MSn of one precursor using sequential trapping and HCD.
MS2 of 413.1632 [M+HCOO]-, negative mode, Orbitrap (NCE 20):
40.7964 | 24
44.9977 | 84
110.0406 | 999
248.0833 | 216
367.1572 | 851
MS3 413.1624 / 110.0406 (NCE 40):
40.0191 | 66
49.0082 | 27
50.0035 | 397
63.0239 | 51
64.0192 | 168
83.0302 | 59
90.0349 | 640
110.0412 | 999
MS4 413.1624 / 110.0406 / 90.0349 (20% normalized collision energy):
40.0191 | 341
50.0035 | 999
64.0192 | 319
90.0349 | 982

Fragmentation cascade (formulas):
C21H22FN4O4-, minus C15H17N3O4 gives C6H5FN-, minus FH gives C6H4N-
formula: C20H21FN4O2
smiles: O=C(Nc1ccc(F)cc1)NC1CCN(C(=O)N2CCc3ccccc32)C1
